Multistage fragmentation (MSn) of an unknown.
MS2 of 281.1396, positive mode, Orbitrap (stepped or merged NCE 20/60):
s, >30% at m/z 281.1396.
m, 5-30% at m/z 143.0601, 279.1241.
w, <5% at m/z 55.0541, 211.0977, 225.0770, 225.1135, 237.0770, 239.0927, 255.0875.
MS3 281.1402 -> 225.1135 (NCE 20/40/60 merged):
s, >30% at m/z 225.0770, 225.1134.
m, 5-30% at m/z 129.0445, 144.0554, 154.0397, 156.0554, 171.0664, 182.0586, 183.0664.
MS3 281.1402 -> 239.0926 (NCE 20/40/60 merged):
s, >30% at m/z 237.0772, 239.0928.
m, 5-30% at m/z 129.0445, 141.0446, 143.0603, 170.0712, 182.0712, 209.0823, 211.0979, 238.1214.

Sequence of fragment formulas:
C16H17N4O+ -(C3H4O)-> C13H13N4+
C16H17N4O+ -(C3H6)-> C13H11N4O+
{"adduct": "[M+H]+", "formula": "C16H16N4O", "smiles": "Cc1nn2c(nc(N3CCCC3)c3ccccc32)c1C=O"}
